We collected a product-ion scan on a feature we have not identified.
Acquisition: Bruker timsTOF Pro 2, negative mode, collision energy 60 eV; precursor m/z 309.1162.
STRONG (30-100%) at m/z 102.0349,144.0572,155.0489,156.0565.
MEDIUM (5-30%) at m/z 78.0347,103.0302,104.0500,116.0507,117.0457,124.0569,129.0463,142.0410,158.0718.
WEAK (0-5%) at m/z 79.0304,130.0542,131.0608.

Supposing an [M-H]- ion, M works out to 309.1162 + 1.0073 = 310.1235 Da.
Elemental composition C17H15FN4O (+1.6 ppm, RDBE 12), picked from 39 formulas within 10 ppm.
Interpreting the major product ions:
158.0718 C9H8N3-, loss of C8H6FNO
156.0565 C9H6N3-, loss of C8H8FNO
144.0572 C8H6N3-, loss of C9H8FNO
142.0410 C8H4N3-, loss of C9H10FNO
129.0463 C8H5N2-, loss of C9H9FN2O
124.0569 C7H7FN-, loss of C10H7N3O
116.0507 C8H6N-, loss of C9H8FN3O
102.0349 C7H4N-, loss of C10H10FN3O
78.0347 C5H4N-, loss of C12H10FN3O
Annotated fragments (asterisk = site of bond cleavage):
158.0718 *Cn1nccc1-c1ccncc1
156.0565 *Cn1nccc1-c1ccncc1
144.0572 *n1nccc1-c1ccncc1
142.0410 *n1nccc1-c1ccncc1
Note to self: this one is Cc1ccc(NC(=O)Cn2nccc2-c2ccncc2)cc1F, C17H15FN4O.
